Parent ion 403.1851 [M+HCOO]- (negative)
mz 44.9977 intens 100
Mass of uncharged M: 358.1868. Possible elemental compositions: C18H25F3N2O2 (+0.2 ppm), C14H31ClN2O6 (-0.5 ppm), C11H25F3N8S (-1.7 ppm); 26 CHNOPSFCl formulas within 5 ppm. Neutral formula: C18H25F3N2O2. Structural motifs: alcohol; urea; benzene ring; trifluoromethyl. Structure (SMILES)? CC(CCNC(=O)N1CC(C(C)(C)O)C1)c1cccc(C(F)(F)F)c1. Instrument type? Orbitrap ID-X. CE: 60% (normalized).
